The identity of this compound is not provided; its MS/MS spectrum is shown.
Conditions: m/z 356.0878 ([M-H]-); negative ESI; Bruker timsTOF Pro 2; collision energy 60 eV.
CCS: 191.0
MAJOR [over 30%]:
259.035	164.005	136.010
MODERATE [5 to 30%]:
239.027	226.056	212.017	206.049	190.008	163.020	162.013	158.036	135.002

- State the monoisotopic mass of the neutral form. 357.0947
- Calculated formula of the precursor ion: C18H15FN3O2S-
- Annotated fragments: 190.008 C8H4N3OS-, 162.013 C7H4N3S-
- Give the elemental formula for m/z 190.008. C8H4N3OS-
- Neutral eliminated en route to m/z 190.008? C10H11FO
- Assigned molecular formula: C18H16FN3O2S
- How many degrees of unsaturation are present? 12
- Can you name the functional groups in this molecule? amide; benzene ring; thiazole; aryl fluoride
- Best-matching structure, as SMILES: CCCC(=O)Nc1nc2ccc(NC(=O)c3ccccc3F)cc2s1
